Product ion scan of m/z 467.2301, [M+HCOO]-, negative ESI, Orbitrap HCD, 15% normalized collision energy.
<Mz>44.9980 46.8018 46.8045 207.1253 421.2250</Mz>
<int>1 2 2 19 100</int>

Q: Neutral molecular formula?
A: C24H30N4O3
Q: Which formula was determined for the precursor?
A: C25H31N4O5-
Q: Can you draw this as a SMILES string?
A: CC(=O)Nc1cn[nH]c1C1CCCN(C(=O)Cc2coc3cc(C)c(C(C)C)cc23)C1
